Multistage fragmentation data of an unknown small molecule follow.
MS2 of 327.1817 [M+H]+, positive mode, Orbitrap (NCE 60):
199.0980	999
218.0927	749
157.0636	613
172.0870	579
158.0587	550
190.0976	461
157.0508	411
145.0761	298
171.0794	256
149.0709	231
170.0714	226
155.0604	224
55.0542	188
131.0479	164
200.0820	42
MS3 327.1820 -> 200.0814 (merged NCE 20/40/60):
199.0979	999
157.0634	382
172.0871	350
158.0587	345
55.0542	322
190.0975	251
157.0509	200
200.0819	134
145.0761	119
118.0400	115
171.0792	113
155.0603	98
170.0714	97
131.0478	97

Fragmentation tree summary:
C18H23N4O2+ -(C7H13NO)-> C11H10N3O+
{"formula": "C18H22N4O2", "smiles": "N1(C(=O)c2ccnc3nc(CC4CC4)[nH]c23)CCOCC12CCC2"}
